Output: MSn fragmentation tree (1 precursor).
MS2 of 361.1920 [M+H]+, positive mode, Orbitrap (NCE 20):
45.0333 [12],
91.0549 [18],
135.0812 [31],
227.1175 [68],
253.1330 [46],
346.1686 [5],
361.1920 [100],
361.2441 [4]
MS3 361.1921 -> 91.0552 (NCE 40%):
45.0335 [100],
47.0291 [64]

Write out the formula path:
C20H26FN2O3+ -(C16H18N2O2)-> C4H8FO+
{"formula": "C20H25FN2O3", "smiles": "CNc1ccc(C=Cc2ccc(OCCOCCOCCF)nc2)cc1", "name": "Flobetapir"}
